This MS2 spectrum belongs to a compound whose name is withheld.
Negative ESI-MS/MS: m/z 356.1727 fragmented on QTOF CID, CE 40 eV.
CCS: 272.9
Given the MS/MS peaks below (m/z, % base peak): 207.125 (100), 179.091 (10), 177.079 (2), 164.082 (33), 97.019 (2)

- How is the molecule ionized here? [M-H]-
- Which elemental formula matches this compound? C18H23N5O3
- Canonical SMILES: COc1cc(CC(=O)N2CCC(c3cc(O)nc(N(C)C)n3)C2)ccn1
